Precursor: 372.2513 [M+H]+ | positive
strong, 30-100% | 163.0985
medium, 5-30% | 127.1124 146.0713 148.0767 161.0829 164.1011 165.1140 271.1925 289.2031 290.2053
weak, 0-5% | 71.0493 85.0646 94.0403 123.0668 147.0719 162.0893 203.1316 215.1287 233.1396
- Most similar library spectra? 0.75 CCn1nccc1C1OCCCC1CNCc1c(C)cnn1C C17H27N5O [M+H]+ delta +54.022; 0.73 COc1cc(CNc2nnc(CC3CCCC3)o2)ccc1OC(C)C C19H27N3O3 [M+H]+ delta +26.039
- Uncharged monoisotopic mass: 371.2434
- Which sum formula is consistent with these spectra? C19H29N7O
- Label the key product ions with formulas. 289.2031 C16H25N4O+, 165.1140 C8H13N4+, 163.0985 C8H11N4+, 146.0713 C8H8N3+, 127.1124 C8H15O+
- Which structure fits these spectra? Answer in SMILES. n1(C)cnnc1C1CCCN1c1nccc(NC2CCCOC2C(C)C)n1
- What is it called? 2-[2-(4-methyl-4H-1,2,4-triazol-3-yl)pyrrolidin-1-yl]-N-[2-(propan-2-yl)oxan-3-yl]pyrimidin-4-amine
- Instrument: Bruker timsTOF Pro 2
- Collision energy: 60 eV
- CCS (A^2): 196.7
